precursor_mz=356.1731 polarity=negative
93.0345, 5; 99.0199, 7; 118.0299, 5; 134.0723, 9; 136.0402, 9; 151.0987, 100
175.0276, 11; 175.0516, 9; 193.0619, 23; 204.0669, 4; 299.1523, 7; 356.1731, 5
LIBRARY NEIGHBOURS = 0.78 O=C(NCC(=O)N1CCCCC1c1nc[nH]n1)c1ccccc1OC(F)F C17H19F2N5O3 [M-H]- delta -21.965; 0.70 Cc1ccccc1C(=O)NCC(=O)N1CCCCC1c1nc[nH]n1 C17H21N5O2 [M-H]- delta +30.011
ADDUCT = [M-H]-
NEUTRAL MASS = 357.1801
CANDIDATE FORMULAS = C18H23N5O3 (+0.8 ppm), C13H26F3N5OS (-1.8 ppm), C13H24ClN9O (+3.2 ppm), C12H25F2N5O5 (-5.6 ppm), C10H24FN7O6 (+8.9 ppm); 45 CHNOPSFCl formulas within 10 ppm
FORMULA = C18H23N5O3
FRAGMENTS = 193.0619 C9H9N2O3-, 175.0516 C9H7N2O2-, 175.0276 C7H3N4O2-, 151.0987 C7H11N4-, 136.0402 C7H6NO2-, 134.0723 C7H8N3-, 118.0299 C7H4NO-, 99.0199 C3H3N2O2-
GROUPS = amide; benzene ring; piperidine
SMILES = CCOc1ccccc1C(=O)NCC(=O)N1CCCCC1c1nc[nH]n1
INSTRUMENT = Bruker timsTOF Pro 2
COLLISION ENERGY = 40 eV
CCS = 182.2
